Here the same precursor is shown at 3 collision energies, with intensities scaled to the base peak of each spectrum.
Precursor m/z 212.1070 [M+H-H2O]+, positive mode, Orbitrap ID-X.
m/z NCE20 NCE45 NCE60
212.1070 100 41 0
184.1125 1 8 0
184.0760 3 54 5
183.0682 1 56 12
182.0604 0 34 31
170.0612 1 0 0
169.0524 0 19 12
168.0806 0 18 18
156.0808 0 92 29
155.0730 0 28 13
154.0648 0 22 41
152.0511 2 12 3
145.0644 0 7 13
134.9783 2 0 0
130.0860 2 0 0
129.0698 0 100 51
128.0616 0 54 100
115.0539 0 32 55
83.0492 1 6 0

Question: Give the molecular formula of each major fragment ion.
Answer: 184.0760 C12H10NO+, 183.0682 C12H9NO+, 182.0604 C12H8NO+, 169.0524 C11H7NO+, 168.0806 C12H10N+, 156.0808 C11H10N+, 155.0730 C11H9N+, 154.0648 C11H8N+
Question: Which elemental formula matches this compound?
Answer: C14H15NO2
Question: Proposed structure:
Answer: CCn1cc(-c2ccccc2)c(C(=O)O)c1C
